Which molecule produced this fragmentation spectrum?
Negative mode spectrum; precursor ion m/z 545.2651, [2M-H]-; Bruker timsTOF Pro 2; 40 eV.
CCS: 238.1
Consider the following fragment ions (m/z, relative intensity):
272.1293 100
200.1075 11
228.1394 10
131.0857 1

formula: C16H19NO3
smiles: Cc1ccccc1C1CC1C(=O)NC1(C(=O)O)CCC1
name: 1-[2-(2-methylphenyl)cyclopropaneamido]cyclobutane-1-carboxylic acid
